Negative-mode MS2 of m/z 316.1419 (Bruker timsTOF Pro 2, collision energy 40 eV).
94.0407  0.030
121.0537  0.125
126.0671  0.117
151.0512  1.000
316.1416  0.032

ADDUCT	[M-H]-
NEUTRAL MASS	317.1488
FORMULA	C15H19N5O3
FRAGMENTS	151.0512 C7H7N2O2-, 126.0671 C5H8N3O-, 94.0407 C4H4N3-
GROUPS	methoxy, aniline nitrogen, nitro, benzene ring
SMILES	COCc1nc2n(n1)CC(Nc1ccc([N+](=O)[O-])c(C)c1)CC2
